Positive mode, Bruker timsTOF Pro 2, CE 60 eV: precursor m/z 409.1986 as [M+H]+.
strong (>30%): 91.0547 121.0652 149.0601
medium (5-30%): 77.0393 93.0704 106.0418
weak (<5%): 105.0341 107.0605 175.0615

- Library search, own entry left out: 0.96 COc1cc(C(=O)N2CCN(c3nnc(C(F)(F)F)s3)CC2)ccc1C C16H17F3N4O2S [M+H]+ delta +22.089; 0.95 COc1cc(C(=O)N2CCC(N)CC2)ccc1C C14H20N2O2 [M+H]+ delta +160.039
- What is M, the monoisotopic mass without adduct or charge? 408.1910
- Which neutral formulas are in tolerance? C23H27F3O3 (+0.2 ppm), C21H24N6O3 (+0.8 ppm), C13H25F5N6O3 (+1.2 ppm), C10H27ClF2N10O3 (-2.7 ppm); 114 CHNOPSFCl formulas within 10 ppm
- Chemical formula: C21H24N6O3
- Note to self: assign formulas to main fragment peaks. 175.0615 C8H7N4O+; 149.0601 C9H9O2+; 121.0652 C8H9O+; 105.0341 C7H5O+; 93.0704 C7H9+; 91.0547 C7H7+; 77.0393 C6H5+
- Proposed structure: COc1cc(C(=O)N2CCN(C(=O)c3nc4nc(C)cc(C)n4n3)CC2)ccc1C
